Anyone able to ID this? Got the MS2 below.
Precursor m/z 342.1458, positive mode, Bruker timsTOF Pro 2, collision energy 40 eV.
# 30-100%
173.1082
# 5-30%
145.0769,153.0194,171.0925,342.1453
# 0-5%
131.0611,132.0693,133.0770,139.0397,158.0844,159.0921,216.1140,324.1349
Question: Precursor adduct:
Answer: [M+H]+
Question: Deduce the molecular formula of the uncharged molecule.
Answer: C18H19N3O4
Question: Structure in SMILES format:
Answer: COC(=O)c1coc(C(=O)NCCCc2nc3ccccc3n2C)c1
Question: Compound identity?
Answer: methyl 5-{[3-(1-methyl-1H-1,3-benzodiazol-2-yl)propyl]carbamoyl}furan-3-carboxylate
